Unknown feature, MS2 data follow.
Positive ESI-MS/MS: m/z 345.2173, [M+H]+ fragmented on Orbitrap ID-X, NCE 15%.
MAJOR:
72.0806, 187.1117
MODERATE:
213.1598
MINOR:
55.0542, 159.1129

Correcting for [M+H]+, the parent compound comes out at 345.2173 - 1.0073 = 344.2100 Da.
15 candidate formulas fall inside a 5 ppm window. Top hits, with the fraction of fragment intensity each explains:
C20H28N2O3 +0.1 ppm, 100%
C11H30FN6O3P -0.2 ppm, 95%
C10H26F2N8O3 +1.3 ppm, 95%
C13H28N8OS -1.9 ppm, 70%
C14H29N6O2P +3.1 ppm, 70%
Under C20H28N2O3, m/z 213.1598 reads as C11H21N2O2+; under C10H26F2N8O3 it has no valid formula.
Best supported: C20H28N2O3, mass error +0.1 ppm, RDBE 8.
Fragment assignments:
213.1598 C11H21N2O2+, loss of C9H8O
187.1117 C13H15O+, loss of C7H14N2O2
72.0806 C4H10N+, loss of C16H19NO3
Answer: C20H28N2O3, Cc1c(C(NC(=O)NC2CCC(O)CC2)C(C)C)oc2ccccc12
Stereo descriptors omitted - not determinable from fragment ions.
